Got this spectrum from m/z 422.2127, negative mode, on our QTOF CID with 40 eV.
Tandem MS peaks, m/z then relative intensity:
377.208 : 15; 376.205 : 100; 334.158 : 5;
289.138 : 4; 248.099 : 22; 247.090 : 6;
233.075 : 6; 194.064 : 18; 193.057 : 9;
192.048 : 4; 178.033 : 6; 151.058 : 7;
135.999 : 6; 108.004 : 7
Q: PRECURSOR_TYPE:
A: [M+HCOO]-
Q: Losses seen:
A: CH2O2 (formic acid from the adduct) to 376.205
Q: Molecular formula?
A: C20H31N3O2S
Q: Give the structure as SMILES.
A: CCCNC(=O)CN1CCC(NC(=O)c2ccc(SC(C)C)cc2)CC1
Q: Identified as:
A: 4-(propan-2-ylsulfanyl)-N-{1-[(propylcarbamoyl)methyl]piperidin-4-yl}benzamide
